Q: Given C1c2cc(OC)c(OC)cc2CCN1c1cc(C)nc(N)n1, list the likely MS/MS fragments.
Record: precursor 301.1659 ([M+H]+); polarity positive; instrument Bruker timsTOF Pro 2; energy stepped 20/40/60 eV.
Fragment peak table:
#1 67.029/4
#2 105.070/3 = C8H9+
#3 108.056/15 = C5H6N3+
#4 124.075/2
#5 125.083/4 = C5H9N4+
#6 133.065/2 = C9H9O+
#7 137.083/56 = C6H9N4+
#8 146.073/3 = C8H8N3+
#9 165.091/3 = C10H13O2+
#10 177.091/3 = C11H13O2+
#11 243.124/3 = C13H15N4O+
#12 256.131/2
#13 257.139/6 = C14H17N4O+
#14 285.135/35 = C15H17N4O2+
#15 301.167/100 = C16H21N4O2+
Ion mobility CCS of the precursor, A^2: 177.8
